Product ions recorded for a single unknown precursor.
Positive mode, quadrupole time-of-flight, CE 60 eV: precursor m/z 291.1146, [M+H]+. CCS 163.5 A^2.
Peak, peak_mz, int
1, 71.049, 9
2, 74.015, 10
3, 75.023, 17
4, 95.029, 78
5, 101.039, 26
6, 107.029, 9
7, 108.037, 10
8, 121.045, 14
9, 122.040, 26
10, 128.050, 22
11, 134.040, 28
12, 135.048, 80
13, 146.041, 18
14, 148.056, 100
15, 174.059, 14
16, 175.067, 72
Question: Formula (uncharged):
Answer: C15H15FN2O3
Question: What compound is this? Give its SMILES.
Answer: O=C(Cc1ccn(-c2ccc(F)cc2)n1)OC1CCOC1
Question: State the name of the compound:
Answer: oxolan-3-yl 2-[1-(4-fluorophenyl)-1H-pyrazol-3-yl]acetate
